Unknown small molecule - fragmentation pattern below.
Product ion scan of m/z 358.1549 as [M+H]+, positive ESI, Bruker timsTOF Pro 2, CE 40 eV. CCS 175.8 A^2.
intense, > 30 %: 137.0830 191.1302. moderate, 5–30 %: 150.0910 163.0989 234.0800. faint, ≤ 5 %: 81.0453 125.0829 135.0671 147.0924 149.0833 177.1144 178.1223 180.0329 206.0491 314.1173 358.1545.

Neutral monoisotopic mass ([M+H]+): 358.1549 - 1.0073 = 357.1476 Da
Mass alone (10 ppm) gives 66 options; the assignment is C17H20ClN7, error +2.1 ppm, RDBE 11.
Fragment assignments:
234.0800 C12H13ClN3+, loss of C5H8N4
206.0491 C10H9ClN3+, loss of C7H12N4
180.0329 C8H7ClN3+, loss of C9H14N4
137.0830 C6H9N4+, loss of C11H12ClN3
Bond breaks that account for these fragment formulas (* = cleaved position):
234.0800 *CCCC(*)CNc1nc(C)c(C#N)cc1Cl
206.0491 *CC(*)CNc1nc(C)c(C#N)cc1Cl
180.0329 *CNc1nc(C)c(C#N)cc1Cl
137.0830 *CN(*)c1cc(NC)ncn1
Taken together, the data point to CNc1cc(N2CCCC2CNc2nc(C)c(C#N)cc2Cl)ncn1 (C17H20ClN7).
